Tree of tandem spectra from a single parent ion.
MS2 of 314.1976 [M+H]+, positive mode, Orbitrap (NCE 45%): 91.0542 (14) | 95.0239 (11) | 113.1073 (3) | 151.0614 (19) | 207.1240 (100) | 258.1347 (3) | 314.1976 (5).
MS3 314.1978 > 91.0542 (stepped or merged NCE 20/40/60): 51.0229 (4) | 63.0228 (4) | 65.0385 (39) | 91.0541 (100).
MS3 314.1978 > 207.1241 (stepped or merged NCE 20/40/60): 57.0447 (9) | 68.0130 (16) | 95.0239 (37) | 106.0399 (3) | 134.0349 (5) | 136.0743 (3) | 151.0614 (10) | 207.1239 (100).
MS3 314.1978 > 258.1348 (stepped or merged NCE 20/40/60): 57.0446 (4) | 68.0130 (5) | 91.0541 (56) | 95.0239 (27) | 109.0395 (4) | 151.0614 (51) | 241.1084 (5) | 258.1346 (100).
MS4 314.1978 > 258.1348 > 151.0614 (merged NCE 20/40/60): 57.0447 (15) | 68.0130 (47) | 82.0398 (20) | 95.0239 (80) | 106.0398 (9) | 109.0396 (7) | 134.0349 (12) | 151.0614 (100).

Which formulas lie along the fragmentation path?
C17H24N5O+ -(C10H17N5O)-> C7H7+
C17H24N5O+ -(C7H9N)-> C10H15N4O+
C17H24N5O+ -(C4H8)-> C13H16N5O+ -(C7H9N)-> C6H7N4O+
Q: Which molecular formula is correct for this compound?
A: C17H23N5O
Q: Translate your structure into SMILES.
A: CCCCN(C)c1ncc(C(=O)NCc2ccccc2)c(N)n1
Q: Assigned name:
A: 4-AMINO-N-BENZYL-2-[BUTYL(METHYL)AMINO]PYRIMIDINE-5-CARBOXAMIDE
